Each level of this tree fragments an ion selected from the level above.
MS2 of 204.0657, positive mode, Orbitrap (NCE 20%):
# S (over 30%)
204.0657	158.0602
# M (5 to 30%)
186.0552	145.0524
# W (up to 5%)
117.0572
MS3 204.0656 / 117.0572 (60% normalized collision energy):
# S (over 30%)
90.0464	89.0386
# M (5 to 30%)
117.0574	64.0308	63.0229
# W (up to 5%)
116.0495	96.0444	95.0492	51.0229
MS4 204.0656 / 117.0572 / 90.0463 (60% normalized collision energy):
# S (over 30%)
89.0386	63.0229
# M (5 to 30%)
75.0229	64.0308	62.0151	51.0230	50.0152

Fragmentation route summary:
C11H10NO3+, minus C3H3O3 gives C8H7N+, minus CHN gives C7H6+
Precursor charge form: [M+H]+. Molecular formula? C11H9NO3. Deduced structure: C(Oc1cccc2cccnc12)C(=O)O.
